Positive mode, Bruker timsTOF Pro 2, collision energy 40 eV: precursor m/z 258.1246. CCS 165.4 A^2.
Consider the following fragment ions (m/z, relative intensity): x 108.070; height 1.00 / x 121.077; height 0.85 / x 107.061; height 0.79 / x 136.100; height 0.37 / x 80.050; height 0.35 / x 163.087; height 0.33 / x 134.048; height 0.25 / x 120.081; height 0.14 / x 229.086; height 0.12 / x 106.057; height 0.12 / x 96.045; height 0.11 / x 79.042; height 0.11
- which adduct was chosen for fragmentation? [M+H]+
- Molecular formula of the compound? C14H15N3O2
- SMILES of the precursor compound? CCC(NC(=O)c1ncccc1O)c1ccncc1
- What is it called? 3-hydroxy-N-[1-(pyridin-4-yl)propyl]pyridine-2-carboxamide
